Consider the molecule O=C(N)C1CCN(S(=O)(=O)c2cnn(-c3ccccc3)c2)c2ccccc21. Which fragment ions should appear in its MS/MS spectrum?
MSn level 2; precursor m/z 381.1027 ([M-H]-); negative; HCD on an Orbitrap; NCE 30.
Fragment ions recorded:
41.998: 12 CNO-, 141.046: 100 C9H5N2-, 143.062: 22 C9H7N2-, 207.024: 24 C9H7N2O2S-.
